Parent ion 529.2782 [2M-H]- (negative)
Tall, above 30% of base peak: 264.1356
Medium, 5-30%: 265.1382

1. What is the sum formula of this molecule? C13H19N3O3
2. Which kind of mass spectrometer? Bruker timsTOF Pro 2
3. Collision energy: 20 eV
4. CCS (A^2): 224.5
